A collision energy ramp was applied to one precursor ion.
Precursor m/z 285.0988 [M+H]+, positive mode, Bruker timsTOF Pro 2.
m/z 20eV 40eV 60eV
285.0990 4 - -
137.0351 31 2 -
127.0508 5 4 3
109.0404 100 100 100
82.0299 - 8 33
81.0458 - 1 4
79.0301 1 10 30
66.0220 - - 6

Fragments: 109.0404 C5H5N2O+; 79.0301 C4H3N2+
Formula: C14H12N4O3
Smiles: COc1cncc(-c2nc(-c3ccccc3OC)no2)n1
